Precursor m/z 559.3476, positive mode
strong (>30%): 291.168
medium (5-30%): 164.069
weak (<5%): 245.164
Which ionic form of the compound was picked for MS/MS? [2M+Na]+. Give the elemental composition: C14H24N2O3. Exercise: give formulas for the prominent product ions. 291.168 C14H24N2NaO3+, 164.069 C7H11NNaO2+. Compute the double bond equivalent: 4. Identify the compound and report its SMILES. CC1CCN(C(=O)CN2CCCC2(C)C(=O)O)CC1. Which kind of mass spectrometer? Bruker timsTOF Pro 2. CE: 40 eV. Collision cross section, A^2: 238.3.
